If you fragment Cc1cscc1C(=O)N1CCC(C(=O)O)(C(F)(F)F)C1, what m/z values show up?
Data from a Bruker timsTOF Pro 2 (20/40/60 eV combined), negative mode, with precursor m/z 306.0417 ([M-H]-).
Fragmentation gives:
tall (over 30%): [222.040,242.045]
medium (5 to 30%): [68.995,97.011,122.006,140.016,174.002,174.038,194.044,202.033,262.051]
short (up to 5%): [223.038]
CCS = 242.9
